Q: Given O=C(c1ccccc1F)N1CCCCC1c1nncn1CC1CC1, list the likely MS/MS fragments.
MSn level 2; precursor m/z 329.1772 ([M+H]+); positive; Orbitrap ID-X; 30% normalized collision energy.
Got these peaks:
ProductMz rel. int.
===================
  55.0539       114
  70.0648        55
  84.0804        77
 123.0237       693
 124.0865       112
 136.0866       164
 190.1337        32
 206.0973       228
 246.1037        94
 275.1304       999
 329.1757       170
